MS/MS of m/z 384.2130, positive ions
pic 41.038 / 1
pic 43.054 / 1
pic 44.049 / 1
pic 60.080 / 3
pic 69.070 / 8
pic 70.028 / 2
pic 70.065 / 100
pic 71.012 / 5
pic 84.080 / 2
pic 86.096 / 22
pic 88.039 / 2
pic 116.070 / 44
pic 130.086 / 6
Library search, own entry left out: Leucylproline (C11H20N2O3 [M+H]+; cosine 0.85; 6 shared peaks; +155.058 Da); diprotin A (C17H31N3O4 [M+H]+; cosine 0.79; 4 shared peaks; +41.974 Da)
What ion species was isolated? [M+H]+
What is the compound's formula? C18H29N3O6
Fragment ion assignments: 116.070 C5H10NO2+, 86.096 C5H12N+, 70.065 C4H8N+
Compound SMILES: C(=O)(C(NC(=O)C1OC1C(=O)NCCC)C(C)CC)N1CCCC1C(=O)O
MS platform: Orbitrap ID-X
CE: 60% (normalized)
